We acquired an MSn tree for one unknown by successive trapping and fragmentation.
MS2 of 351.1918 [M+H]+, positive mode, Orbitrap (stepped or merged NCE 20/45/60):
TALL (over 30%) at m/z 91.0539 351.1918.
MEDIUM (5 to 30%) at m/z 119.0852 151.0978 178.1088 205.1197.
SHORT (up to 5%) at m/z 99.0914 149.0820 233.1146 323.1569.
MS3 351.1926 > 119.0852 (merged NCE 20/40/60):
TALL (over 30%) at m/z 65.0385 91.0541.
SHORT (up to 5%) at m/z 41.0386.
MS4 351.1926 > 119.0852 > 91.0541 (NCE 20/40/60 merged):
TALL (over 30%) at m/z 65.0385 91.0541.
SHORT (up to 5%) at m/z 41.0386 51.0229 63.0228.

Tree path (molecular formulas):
C19H23N6O+ -(C10H12N6O)-> C9H11+ -(C2H4)-> C7H7+
Formula: C19H22N6O
Smiles: CCC(C(=O)Nc1cnn(-c2ncc(N(C)C)cn2)c1)c1ccccc1
